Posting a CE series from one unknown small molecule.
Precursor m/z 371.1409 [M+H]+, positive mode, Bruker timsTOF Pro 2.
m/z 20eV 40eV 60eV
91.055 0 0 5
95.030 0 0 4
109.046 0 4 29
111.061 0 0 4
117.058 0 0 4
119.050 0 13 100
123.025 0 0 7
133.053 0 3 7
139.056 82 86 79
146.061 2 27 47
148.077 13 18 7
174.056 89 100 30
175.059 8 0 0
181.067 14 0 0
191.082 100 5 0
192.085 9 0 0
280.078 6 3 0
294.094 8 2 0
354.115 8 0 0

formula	C20H19FN2O4
smiles	COC(=O)CC(NC(=O)c1cc2ccc(OC)cc2[nH]1)c1ccc(F)cc1
